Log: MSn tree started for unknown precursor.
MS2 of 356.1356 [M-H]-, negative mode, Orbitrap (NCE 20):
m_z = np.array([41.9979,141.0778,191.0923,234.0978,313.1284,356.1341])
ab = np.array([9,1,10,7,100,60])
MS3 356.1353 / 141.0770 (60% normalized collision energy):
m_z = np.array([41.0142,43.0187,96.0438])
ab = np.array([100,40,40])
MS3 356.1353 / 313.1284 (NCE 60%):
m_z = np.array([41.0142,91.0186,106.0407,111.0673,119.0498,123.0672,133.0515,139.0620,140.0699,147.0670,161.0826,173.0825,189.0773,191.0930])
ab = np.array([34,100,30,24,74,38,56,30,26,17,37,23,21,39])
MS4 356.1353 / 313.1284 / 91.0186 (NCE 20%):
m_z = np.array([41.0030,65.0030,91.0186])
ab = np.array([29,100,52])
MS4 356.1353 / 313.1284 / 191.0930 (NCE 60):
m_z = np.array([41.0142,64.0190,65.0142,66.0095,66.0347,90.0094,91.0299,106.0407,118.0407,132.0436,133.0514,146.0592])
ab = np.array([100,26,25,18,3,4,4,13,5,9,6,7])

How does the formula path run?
C17H18N5O4-, minus CHNO gives C16H17N4O3-, minus C10H14N4O2 gives C6H3O-
C17H18N5O4-, minus CHNO gives C16H17N4O3-, minus C7H6O2 gives C9H11N4O-
Question: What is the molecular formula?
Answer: C17H19N5O4
Question: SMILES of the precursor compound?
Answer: n12nc(CCCO)nc1NC(C)=C(C(N)=O)C2c1ccc2c(c1)OCO2
